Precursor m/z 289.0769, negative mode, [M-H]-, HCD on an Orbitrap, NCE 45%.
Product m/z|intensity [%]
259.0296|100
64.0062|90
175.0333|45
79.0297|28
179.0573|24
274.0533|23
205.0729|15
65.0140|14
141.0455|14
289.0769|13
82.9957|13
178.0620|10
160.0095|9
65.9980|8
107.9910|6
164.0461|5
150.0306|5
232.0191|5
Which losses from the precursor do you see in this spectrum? CH3 (a methyl radical) to 274.0533. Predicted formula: C13H14N4O2S. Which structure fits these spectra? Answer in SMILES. CC(Nc1c(C#N)c(=O)n(C)c(=O)n1C)c1ccsc1. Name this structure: 1,3-dimethyl-2,4-dioxo-6-{[1-(thiophen-3-yl)ethyl]amino}-1,2,3,4-tetrahydropyrimidine-5-carbonitrile.
